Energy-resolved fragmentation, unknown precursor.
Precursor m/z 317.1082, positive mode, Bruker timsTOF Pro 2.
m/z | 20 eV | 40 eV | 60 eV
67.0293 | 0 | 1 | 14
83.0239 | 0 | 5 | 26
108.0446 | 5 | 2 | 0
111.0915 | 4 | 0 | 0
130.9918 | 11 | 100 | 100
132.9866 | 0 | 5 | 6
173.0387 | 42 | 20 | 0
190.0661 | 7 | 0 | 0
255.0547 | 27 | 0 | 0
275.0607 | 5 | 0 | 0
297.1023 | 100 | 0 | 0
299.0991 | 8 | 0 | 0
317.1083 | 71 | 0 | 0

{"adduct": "[M+H]+", "fragments": "297.1023 C12H17N4O3S+; 255.0547 C9H11N4O3S+; 83.0239 C3H3N2O+; 67.0293 C3H3N2+", "formula": "C12H17FN4O3S", "smiles": "CC(C)n1cc(S(=O)(=O)Nc2cc(C(C)(C)F)on2)cn1", "name": "N-[5-(2-fluoropropan-2-yl)-1,2-oxazol-3-yl]-1-(propan-2-yl)-1H-pyrazole-4-sulfonamide"}
